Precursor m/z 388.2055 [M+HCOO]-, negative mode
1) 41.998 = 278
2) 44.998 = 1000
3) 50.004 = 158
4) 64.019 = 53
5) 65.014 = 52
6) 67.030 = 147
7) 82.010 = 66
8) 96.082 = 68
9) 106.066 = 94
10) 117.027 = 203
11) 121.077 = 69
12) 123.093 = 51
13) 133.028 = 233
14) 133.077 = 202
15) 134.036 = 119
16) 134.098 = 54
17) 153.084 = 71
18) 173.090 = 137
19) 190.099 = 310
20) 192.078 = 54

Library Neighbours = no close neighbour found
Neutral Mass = 343.2071
Formula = C17H27F2N3O2
Fragments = 190.099 C10H12N3O-; 173.090 C8H11F2N2-; 133.077 C8H9N2-; 117.027 C4H3F2N2-; 41.998 CNO-
Groups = amide, alcohol, pyrazole
Smiles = CC(C)Cn1ncc(C(=O)NCC2(O)CCCCCC2)c1C(F)F
Instrument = Orbitrap ID-X
Collision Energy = 60% (normalized)
